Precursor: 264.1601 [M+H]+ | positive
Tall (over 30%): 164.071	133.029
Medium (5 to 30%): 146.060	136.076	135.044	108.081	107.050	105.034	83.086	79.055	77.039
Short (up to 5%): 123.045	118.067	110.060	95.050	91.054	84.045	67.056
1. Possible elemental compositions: C8H21N7OS (0.0 ppm), C15H21NO3 (+2.6 ppm), C10H22ClN5O (+5.8 ppm), C13H18FN5 (-6.8 ppm), C8H18FN7O2 (+8.4 ppm); 8 CHNOPSFCl formulas within 10 ppm
2. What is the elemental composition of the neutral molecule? C15H21NO3
3. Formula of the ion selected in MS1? C15H22NO3+
4. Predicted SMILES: CN(C(=O)c1ccc(O)c(CO)c1)C1CCCCC1
5. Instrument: Bruker timsTOF Pro 2
6. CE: 40 eV
